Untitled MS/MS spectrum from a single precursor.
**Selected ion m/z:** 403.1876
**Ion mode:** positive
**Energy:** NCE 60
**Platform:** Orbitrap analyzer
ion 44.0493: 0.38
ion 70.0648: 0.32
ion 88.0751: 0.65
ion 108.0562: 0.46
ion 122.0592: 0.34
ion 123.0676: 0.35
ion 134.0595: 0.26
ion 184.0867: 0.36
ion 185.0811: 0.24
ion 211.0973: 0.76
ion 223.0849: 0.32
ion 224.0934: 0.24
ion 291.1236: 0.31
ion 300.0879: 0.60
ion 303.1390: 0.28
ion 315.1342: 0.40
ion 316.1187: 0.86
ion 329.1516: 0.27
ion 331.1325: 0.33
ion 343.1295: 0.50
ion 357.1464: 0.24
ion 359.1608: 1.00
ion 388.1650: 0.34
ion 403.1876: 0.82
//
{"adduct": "[M+H]+", "neutral_losses": "C4H9NO (morpholine) to 316.1187", "formula": "C22H22N6O2", "groups": "methoxy; aniline nitrogen; benzene ring; morpholine; pyrazole; pyrimidine", "smiles": "n1c(Nc2ccc(OC)cc2)nc(N2CCOCC2)c2cnn(-c3ccccc3)c12"}
